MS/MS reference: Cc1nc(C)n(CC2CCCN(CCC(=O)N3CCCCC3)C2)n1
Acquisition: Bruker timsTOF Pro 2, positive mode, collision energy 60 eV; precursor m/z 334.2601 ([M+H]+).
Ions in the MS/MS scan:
110.097 / 100 | 164.119 / 30 | 136.088 / 18 | 95.073 / 13 | 82.065 / 12 | 94.065 / 9 | 108.082 / 9 | 207.161 / 9 | 79.054 / 8 | 140.107 / 6 | 81.070 / 6 | 150.103 / 4 | 95.061 / 4 | 98.072 / 4 | 67.054 / 4 | 77.038 / 4 | 69.045 / 3 | 80.050 / 3
